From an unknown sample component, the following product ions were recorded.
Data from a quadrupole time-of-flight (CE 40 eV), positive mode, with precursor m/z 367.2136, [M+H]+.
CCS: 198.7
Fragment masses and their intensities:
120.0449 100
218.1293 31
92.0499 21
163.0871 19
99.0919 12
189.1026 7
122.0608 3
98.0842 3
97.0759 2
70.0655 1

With [M+H]+ as the ion type, we get M = 367.2136 - 1.0073 = 366.2063.
Formula: C21H26N4O2, +2.0 ppm, RDBE 11 (one of 42 candidates at 10 ppm).
Fragment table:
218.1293 C12H16N3O+, loss of C9H11NO
163.0871 C9H11N2O+, loss of C12H16N2O
120.0449 C7H6NO+, loss of C14H21N3O
99.0919 C5H11N2+, loss of C16H16N2O2
92.0499 C6H6N+, loss of C15H21N3O2
Output: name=N-(2,6-dimethylphenyl)-2-[4-(6-methylpyridine-3-carbonyl)piperazin-1-yl]acetamide; formula=C21H26N4O2; smiles=Cc1ccc(C(=O)N2CCN(CC(=O)Nc3c(C)cccc3C)CC2)cn1
